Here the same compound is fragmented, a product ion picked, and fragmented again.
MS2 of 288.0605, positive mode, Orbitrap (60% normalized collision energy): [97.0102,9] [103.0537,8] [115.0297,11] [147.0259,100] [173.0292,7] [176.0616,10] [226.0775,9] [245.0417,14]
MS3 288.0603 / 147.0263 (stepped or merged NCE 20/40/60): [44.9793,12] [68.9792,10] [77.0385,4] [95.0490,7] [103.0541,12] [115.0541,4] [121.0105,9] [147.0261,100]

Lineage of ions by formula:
C14H11FN3OS+, minus C5H4FN3O gives C9H7S+
How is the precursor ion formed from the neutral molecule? [M+H-H2O]+
What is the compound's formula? C14H12FN3O2S
Structure, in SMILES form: OC(CNc1ncc(F)cn1)(c1ccoc1)c1cccs1
